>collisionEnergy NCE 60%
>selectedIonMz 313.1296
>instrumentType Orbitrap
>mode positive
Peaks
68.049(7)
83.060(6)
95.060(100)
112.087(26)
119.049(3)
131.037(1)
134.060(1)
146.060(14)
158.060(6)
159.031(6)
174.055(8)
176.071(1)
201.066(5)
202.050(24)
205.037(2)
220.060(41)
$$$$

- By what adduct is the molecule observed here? [M+H]+
- Give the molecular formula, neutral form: C16H16N4O3
- Annotated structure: COc1ccc2c(=O)c(C(=O)NCCc3cnc[nH]3)c[nH]c2c1
